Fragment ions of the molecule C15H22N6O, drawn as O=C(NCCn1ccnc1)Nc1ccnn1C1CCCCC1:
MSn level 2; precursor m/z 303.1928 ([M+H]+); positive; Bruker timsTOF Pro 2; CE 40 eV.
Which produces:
83.0858 3 C6H11+
84.0556 5 C3H6N3+
110.0350 10 C4H4N3O+
138.0664 14 C6H8N3O+
153.0776 100 C6H9N4O+
235.1556 14 C12H19N4O+
Ion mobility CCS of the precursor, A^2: 178.1
